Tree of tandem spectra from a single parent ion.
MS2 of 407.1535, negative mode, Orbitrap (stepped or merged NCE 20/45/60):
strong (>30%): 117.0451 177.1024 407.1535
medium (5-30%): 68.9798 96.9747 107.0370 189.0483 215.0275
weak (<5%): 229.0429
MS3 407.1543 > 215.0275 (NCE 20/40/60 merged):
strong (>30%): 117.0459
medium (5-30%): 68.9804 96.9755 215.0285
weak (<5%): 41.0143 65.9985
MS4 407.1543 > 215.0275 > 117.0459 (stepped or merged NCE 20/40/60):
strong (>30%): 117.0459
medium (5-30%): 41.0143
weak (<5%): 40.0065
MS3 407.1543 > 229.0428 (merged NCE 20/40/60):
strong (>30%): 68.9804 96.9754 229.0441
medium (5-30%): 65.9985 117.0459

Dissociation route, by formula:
C22H23N4O2S- -(C11H16N2O)-> C11H7N2OS-
C22H23N4O2S- -(C10H14N2O)-> C12H9N2OS-
1. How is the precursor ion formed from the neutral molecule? [M-H]-
2. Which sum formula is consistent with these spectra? C22H24N4O2S
3. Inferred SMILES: c1sc(Nc2ccccc2)nc1CC(=O)N1CCN(c2ccccc2OC)CC1
